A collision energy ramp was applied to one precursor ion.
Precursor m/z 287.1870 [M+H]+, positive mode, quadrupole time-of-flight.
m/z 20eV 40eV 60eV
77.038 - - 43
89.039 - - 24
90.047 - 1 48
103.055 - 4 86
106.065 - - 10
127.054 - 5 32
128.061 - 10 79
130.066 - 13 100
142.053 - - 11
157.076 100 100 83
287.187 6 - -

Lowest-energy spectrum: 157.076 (C10H9N2+) on top. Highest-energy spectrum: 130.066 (C9H8N+) on top.
FRAGMENTS: 157.076 C10H9N2+, 142.053 C9H6N2+, 130.066 C9H8N+, 128.061 C10H8+, 127.054 C10H7+, 103.055 C8H7+, 90.047 C7H6+, 89.039 C7H5+
FORMULA: C16H22N4O
SMILES: CN1CCOC(CNCc2ccc(-n3cccn3)cc2)C1
